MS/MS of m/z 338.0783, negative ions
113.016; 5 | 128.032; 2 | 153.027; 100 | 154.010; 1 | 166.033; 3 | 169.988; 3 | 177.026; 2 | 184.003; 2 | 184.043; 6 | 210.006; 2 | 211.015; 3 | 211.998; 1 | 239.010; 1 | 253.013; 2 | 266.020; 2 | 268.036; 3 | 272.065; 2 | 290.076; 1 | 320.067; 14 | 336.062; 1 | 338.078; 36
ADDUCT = [M-H]-
FORMULA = C15H15F2N3O2S
NEUTRAL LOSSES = H2O (water) to 320.067
SMILES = O=C(c1csc(Nc2cc(F)cc(F)c2)n1)N1CCCC(O)C1
INSTRUMENT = Bruker timsTOF Pro 2
COLLISION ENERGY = 40 eV
CCS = 173.5
